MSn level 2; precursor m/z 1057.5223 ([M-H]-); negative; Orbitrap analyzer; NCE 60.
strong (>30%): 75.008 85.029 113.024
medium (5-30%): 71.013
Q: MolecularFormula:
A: C52H82O22
Q: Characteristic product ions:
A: 113.024 = hexuronic-acid or hexose ring fragment
Q: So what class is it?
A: Lipids and lipid-like molecules > Prenol lipids > Terpene glycosides
Q: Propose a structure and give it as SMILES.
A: CC1OC(OC2C(OC(=O)C34CCC(C)(C)CC3C3=CCC5C6(C)CCC(OC7OC(C(=O)O)C(O)C(O)C7O)C(C)(C)C6CCC5(C)C3(C)CC4O)OC(CO)C2O)C(O)C(O)C1OC1OCC(O)C(O)C1O
